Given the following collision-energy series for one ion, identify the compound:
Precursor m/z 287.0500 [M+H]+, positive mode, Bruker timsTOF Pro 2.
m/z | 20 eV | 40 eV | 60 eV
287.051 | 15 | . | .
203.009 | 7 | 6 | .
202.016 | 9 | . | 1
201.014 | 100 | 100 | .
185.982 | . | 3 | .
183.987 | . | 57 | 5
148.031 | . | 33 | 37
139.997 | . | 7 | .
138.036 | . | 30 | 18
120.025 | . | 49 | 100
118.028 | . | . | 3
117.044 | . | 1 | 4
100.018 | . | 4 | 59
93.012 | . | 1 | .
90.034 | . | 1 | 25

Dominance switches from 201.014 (C7H6FN2O2S+) to 120.025 (C7H3FN+) across the collision energy range.
1. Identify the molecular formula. C11H11FN2O4S
2. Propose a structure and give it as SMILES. N(C(C)CC(=O)O)S(=O)(=O)c1cccc(F)c1C#N
3. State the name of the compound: (3R)-3-(2-cyano-3-fluorobenzenesulfonamido)butanoic acid
